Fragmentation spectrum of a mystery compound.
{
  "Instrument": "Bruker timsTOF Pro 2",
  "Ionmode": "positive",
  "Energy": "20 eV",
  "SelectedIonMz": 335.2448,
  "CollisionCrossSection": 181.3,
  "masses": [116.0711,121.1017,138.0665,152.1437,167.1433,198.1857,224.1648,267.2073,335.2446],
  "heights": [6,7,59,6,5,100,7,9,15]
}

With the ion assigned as [M+H]+, the free molecule has mass 335.2448 - 1.0073 = 334.2375.
Formula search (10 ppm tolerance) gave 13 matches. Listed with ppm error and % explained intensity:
C15H31FN4O3 -1.5 ppm, 59%
C18H30N4O2 +1.9 ppm, 100%
C16H35N2O3P -3.0 ppm, 59%
C17H35ClN2O2 -3.5 ppm, 54%
C15H34N4O2S -8.1 ppm, 59%
Most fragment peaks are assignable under C18H30N4O2, so it is kept (+1.9 ppm, RDBE 6).
Main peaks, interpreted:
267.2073 C15H27N2O2+, loss of C3H4N2
224.1648 C13H22NO2+, loss of C5H9N3
198.1857 C12H24NO+, loss of C6H7N3O
167.1433 C11H19O+, loss of C7H12N4O
152.1437 C10H18N+, loss of C8H13N3O2
138.0665 C6H8N3O+, loss of C12H23NO
121.1017 C9H13+, loss of C9H18N4O2
Identified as CCOC1CC(N(C)C(=O)NCCn2cccn2)C12CCCCC2 (molecular formula C18H30N4O2).
